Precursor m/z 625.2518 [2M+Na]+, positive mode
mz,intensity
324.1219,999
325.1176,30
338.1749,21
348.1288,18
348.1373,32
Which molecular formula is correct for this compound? C17H19NO4
Which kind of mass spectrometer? Bruker timsTOF Pro 2
Energy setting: 40 eV
CCS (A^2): 249.2
